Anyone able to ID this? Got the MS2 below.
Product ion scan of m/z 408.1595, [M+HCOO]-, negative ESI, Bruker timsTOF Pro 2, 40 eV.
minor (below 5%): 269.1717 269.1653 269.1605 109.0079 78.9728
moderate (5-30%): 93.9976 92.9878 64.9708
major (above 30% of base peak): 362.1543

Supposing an [M+HCOO]- ion, M works out to 408.1595 - 44.9982 = 363.1613 Da.
A 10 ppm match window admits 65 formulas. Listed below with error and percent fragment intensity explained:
C18H25N3O3S -1.0 ppm, 100%
C13H26ClN7OS +1.3 ppm, 100%
C12H26N7O2PS +1.8 ppm, 100%
C11H25N9OS2 -2.9 ppm, 100%
Explained-intensity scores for C18H25N3O3S and C11H25N9OS2 are indistinguishable; the molecular formula is C18H25N3O3S (-1.0 ppm, RDBE 8).
Main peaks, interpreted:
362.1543 C18H24N3O3S-, loss of formic acid from the adduct (CH2O2)
109.0079 CH5N2O2S-, loss of C18H21NO3
93.9976 CH4NO2S-, loss of C18H22N2O3
92.9878 CH3NO2S-, loss of C18H23N2O3
64.9708 HO2S-, loss of C19H25N3O3
These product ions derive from CNS(=O)(=O)N1CCC(C(=O)N2CC3CCC2c2ccccc23)CC1, molecular formula C18H25N3O3S.
